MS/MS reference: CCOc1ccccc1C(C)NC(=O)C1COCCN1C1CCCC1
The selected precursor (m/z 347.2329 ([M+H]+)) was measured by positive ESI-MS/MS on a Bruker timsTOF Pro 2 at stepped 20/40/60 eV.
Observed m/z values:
77.0394:6; 79.0550:3; 86.0608:26; 91.0550:3; 93.0707:4; 103.0549:8; 105.0704:11; 107.0494:2; 121.0654:24; 149.0966:43; 154.1232:100; 199.1445:4; 347.2339:29
CCS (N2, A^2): 186.0
